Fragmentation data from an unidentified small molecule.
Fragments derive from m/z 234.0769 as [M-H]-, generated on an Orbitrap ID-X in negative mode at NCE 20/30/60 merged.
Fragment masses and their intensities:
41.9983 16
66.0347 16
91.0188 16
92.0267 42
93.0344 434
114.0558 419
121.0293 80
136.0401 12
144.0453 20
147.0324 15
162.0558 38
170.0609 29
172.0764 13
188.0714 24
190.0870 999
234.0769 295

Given [M-H]-, one obtains M = 234.0769 + 1.0073 = 235.0842 Da.
6 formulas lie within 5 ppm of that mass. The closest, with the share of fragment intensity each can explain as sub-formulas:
C10H15F2NOS -0.3 ppm, 24%
C12H13NO4 -1.2 ppm, 100%
C7H14ClN5O2 +2.4 ppm, 43%
C6H14N5O3P +3.2 ppm, 51%
Fragment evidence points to C12H13NO4; deviation -1.2 ppm, 7 rings plus double bonds.
Can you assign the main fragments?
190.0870 C11H12NO2-, loss of carbon dioxide (CO2)
121.0293 C7H5O2-, loss of C5H7NO2
114.0558 C5H8NO2-, loss of C7H4O2
93.0344 C6H5O-, loss of C6H7NO3
92.0267 C6H4O-, loss of C6H8NO3
Here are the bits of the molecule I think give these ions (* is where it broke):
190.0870 *C1CCCN1C(=O)c1ccccc1O
121.0293 *C(=O)c1ccccc1O
114.0558 *N1CCCC1C(=O)O
93.0344 *c1ccccc1O
Everything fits C1CC(C(=O)O)N(C(=O)c2ccccc2O)C1, a C12H13NO4 molecule.
